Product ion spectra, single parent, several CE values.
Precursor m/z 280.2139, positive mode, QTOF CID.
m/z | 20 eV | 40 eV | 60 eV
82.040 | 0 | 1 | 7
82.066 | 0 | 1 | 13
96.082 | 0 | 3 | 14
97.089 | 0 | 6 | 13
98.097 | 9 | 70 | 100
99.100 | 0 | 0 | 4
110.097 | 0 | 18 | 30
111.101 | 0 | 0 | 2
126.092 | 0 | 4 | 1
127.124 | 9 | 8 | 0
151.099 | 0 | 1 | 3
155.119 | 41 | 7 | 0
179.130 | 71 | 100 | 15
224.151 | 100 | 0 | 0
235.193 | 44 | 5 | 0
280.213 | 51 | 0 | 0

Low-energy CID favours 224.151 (C10H18N5O+), whereas high-energy CID favours 98.097 (C6H12N+).
Question: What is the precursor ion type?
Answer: [M+H]+
Question: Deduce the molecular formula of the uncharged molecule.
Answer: C14H25N5O
Question: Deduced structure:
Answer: CC1(C(N)=O)CCCCN1Cc1ncnn1C(C)(C)C
